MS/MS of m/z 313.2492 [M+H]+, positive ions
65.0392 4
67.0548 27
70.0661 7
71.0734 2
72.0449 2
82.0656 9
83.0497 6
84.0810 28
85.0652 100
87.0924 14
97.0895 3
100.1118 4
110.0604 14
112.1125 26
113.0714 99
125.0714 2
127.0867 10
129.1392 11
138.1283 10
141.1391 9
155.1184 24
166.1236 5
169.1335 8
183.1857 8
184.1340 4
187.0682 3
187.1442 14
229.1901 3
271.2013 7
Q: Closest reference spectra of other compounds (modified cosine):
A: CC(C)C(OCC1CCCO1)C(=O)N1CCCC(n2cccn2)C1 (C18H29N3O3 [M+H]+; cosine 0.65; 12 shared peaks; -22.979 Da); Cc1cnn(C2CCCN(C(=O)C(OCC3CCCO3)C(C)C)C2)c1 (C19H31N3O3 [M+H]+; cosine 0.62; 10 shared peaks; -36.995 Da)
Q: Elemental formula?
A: C17H32N2O3
Q: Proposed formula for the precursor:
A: C17H33N2O3+
Q: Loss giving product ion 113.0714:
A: C12H24O2
Q: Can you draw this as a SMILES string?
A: CC(C)C(OCC1CCCO1)C(=O)N1CC(C)C(N(C)C)C1
Q: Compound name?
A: 1-[3-(dimethylamino)-4-methylpyrrolidin-1-yl]-3-methyl-2-[(oxolan-2-yl)methoxy]butan-1-one
Q: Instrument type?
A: Bruker timsTOF Pro 2
Q: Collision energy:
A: 40 eV
Q: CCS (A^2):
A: 171.9
